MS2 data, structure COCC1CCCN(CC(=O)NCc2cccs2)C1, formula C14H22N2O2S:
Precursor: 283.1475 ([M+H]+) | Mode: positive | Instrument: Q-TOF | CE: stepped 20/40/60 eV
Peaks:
97.0114:76 110.0972:8 142.1235:72 153.1034:3 185.1292:6 283.1480:100
CCS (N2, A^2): 168.0
